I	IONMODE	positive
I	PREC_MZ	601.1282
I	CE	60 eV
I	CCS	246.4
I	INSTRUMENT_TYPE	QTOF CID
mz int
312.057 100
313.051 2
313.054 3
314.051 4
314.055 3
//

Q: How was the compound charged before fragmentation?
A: [2M+Na]+
Q: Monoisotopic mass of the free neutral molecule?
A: 289.0685
Q: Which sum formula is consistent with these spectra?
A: C14H12FN3OS
